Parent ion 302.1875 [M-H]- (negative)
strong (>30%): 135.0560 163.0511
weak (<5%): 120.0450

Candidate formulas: C17H25N3O2 (+0.3 ppm), C10H25N9S (-1.9 ppm), C15H30NO3P (-5.1 ppm), C10H22FN9O (+5.4 ppm), C15H24F3N3 (+8.4 ppm); 10 CHNOPSFCl formulas within 10 ppm. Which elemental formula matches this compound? C17H25N3O2. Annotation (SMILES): Cc1nc(C)c(CC(=O)N2CCC3CCCCC3C2)c(=O)[nH]1. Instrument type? Bruker timsTOF Pro 2. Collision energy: 40 eV. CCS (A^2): 172.3.
